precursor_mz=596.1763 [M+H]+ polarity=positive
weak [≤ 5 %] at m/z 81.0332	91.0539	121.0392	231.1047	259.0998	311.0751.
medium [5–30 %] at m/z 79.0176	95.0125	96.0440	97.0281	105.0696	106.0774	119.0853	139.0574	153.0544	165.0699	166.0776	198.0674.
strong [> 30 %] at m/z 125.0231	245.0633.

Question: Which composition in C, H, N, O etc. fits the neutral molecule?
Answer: C31H33NO7S2
Question: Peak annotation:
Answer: 245.0633 C14H13O2S+; 166.0776 C13H10+; 153.0544 C8H9O3+; 125.0231 C6H5O3+; 119.0853 C9H11+; 97.0281 C5H5O2+; 95.0125 C5H3O2+; 79.0176 C5H3O+
Question: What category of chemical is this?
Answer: Benzene and substituted derivatives / Biphenyls and derivatives
Question: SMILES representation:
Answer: CCOC(=O)c1ccc(CN(Cc2ccc(-c3cccc(S(C)(=O)=O)c3)cc2)S(=O)(=O)c2c(C)cc(C)cc2C)o1
Question: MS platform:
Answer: Orbitrap ID-X
Question: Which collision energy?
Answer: NCE 60%
